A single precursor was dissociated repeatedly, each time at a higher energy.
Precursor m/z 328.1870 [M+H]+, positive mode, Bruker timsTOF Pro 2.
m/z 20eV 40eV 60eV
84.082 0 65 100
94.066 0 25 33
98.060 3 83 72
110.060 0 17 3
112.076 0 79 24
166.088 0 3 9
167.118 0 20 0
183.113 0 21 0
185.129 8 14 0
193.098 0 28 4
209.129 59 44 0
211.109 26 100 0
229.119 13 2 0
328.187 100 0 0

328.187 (C15H26N3O5+) dominates at low energy and 84.082 (C5H10N+) at high energy.
formula	C15H25N3O5
smiles	CC(O)(CNC(=O)C1CCCN(C(=O)N2CCCC2)C1)C(=O)O
